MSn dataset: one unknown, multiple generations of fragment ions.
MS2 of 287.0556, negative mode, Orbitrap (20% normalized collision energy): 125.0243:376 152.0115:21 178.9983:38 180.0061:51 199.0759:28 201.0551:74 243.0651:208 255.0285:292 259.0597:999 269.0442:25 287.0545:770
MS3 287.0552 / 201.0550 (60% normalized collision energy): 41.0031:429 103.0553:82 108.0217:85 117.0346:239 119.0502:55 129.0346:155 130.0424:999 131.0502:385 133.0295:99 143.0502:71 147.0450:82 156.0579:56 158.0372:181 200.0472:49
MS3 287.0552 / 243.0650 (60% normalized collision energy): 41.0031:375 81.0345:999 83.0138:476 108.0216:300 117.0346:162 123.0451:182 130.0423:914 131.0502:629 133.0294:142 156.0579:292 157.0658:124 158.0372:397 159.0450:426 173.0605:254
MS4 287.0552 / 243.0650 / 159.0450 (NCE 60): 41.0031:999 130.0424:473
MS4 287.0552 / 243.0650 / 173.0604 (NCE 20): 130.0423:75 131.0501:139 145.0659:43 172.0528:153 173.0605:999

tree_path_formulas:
C15H11O6-, minus CO2 gives C14H11O4-
{"adduct": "[M-H]-", "formula": "C15H12O6", "name": "Maesopsin", "smiles": "O=C1c2c(O)cc(O)cc2OC1(O)Cc1ccc(O)cc1"}
